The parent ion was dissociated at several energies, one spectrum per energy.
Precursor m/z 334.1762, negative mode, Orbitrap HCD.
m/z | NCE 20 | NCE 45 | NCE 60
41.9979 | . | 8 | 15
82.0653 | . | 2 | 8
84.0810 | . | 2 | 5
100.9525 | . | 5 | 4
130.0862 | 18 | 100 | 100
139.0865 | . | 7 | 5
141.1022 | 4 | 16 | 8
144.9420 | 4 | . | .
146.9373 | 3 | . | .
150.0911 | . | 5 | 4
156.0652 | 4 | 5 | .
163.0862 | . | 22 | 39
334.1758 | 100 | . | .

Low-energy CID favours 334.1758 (C17H24N3O4-), whereas high-energy CID favours 130.0862 (C6H12NO2-).
adduct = [M-H]-
formula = C17H25N3O4
smiles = CC(C)CC(NC(=O)Cn1nc2c(cc1=O)CCCCC2)C(=O)O
